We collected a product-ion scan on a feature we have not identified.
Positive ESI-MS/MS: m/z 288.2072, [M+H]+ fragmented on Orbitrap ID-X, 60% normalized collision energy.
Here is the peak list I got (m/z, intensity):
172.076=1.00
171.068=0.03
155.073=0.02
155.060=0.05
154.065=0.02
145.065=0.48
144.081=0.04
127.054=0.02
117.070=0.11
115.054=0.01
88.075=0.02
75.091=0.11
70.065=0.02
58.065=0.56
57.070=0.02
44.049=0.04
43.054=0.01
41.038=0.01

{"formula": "C17H25N3O", "smiles": "c1[nH]cc(CN(C)CCN)c1-c1ccc(OC(C)C)cc1"}
